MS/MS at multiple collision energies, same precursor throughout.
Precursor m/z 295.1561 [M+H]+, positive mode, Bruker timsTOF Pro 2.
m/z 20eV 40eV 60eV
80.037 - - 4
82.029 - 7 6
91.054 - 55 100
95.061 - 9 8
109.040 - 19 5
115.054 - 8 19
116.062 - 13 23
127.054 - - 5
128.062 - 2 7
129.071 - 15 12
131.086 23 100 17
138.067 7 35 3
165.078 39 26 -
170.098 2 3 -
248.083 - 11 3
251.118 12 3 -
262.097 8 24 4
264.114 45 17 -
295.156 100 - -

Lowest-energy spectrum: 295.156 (C17H19N4O+) on top. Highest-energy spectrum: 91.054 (C7H7+) on top.
Which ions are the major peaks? 264.114 C16H14N3O+; 262.097 C16H12N3O+; 248.083 C15H10N3O+; 165.078 C7H9N4O+; 131.086 C10H11+; 129.071 C10H9+; 116.062 C9H8+; 115.054 C9H7+. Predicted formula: C17H18N4O. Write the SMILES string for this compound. CN(c1ncnc2onc(C)c12)C1CCc2ccccc2C1.
